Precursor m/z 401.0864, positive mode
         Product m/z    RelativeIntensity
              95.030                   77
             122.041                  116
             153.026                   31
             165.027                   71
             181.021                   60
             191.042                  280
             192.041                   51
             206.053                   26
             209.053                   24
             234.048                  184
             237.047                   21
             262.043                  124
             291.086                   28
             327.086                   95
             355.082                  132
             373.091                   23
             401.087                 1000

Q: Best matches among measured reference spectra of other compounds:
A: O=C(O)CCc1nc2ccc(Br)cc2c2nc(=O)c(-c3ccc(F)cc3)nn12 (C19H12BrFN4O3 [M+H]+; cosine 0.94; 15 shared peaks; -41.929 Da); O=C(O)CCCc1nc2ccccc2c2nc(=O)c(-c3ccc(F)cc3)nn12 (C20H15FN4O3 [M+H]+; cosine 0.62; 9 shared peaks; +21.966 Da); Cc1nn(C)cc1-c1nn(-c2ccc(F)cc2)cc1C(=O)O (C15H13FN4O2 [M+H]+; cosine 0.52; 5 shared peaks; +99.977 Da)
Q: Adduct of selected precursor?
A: [M+H]+
Q: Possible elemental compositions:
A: C16H20F4O3S2 (+0.3 ppm), C19H11F3N4O3 (+2.0 ppm), C16H18ClF5N2S (-2.0 ppm); 236 CHNOPSFCl formulas within 10 ppm
Q: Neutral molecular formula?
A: C19H11F3N4O3
Q: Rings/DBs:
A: 15
Q: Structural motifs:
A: carboxylic acid; benzene ring; pyrimidine; aryl fluoride
Q: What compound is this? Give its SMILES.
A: O=C(O)CCc1nc2cc(F)c(F)cc2c2nc(=O)c(-c3ccc(F)cc3)nn12
Q: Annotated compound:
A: 3-[9,10-difluoro-3-(4-fluorophenyl)-2-oxo-2H-[1,2,4]triazino[2,3-c]quinazolin-6-yl]propanoic acid
Q: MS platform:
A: Bruker timsTOF Pro 2
Q: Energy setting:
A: stepped 20/40/60 eV
Q: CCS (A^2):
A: 186.2
